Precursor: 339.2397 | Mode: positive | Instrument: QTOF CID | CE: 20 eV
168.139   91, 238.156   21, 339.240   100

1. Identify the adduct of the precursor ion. [M+H]+
2. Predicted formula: C17H30N4O3
3. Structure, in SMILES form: COC1CCN(C2CCCC2N(C)CC(=O)N2CCNC(=O)C2)C1
